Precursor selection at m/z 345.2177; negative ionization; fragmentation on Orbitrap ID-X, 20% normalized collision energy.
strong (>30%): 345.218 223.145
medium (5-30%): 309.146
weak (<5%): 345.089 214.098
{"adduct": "[M-H]-", "formula": "C20H30N2O3", "rdbe": "7", "smiles": "O=C(NC1COCC1NC(=O)C1CCC=CCC1)C1CCC=CCC1"}
